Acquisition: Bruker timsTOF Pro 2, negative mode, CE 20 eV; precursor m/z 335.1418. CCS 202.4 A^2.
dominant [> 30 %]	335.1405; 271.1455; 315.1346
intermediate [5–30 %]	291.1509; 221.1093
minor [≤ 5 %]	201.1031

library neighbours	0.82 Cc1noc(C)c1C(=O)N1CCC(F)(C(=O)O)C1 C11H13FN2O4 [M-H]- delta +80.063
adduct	[M-H]-
formula	C17H21FN2O4
fragments	315.1346 C17H19N2O4-; 291.1509 C16H20FN2O2-; 271.1455 C16H19N2O2-; 221.1093 C12H14FN2O-
rdbe	8
groups	carboxylic acid; amide; benzene ring; piperidine; aryl fluoride
smiles	CC(C)C(=O)N1CCC(C(=O)Nc2ccc(C(=O)O)cc2F)CC1
